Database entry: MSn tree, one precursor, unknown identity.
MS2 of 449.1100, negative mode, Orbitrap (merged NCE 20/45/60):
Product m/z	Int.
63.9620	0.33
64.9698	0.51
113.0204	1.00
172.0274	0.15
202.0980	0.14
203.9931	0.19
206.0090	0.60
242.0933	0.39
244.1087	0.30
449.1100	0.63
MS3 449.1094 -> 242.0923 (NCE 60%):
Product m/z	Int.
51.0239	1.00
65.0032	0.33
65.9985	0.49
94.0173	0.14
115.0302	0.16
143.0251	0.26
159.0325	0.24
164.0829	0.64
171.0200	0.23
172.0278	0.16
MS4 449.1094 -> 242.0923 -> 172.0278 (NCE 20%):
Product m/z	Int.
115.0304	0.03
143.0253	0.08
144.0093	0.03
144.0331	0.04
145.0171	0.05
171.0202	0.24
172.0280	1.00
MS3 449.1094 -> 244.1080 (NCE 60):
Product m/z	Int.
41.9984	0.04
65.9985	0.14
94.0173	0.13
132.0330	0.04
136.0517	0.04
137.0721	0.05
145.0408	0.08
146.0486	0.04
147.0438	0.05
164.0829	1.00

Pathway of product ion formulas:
C20H19F2N4O4S- -(C7H7F2NO2S)-> C13H12N3O2- -(C4H8N)-> C9H4N2O2-
C20H19F2N4O4S- -(C7H5F2NO2S)-> C13H14N3O2-
- Which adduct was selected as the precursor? [M-H]-
- Provide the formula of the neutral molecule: C20H20F2N4O4S
- Assigned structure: Cc1oc(-c2[nH]ncc2C(=O)N2CCCC2)cc1S(=O)(=O)NCc1cc(F)ccc1F
- Any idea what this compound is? N-[(2,5-DIFLUOROPHENYL)METHYL]-2-METHYL-5-[4-(PYRROLIDINE-1-CARBONYL)-1H-PYRAZOL-5-YL]FURAN-3-SULFONAMIDE
